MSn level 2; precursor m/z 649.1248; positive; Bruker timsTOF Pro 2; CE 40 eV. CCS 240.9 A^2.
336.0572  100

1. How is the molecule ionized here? [2M+Na]+
2. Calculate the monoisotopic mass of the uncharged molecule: 313.0674
3. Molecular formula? C13H10F3N3O3
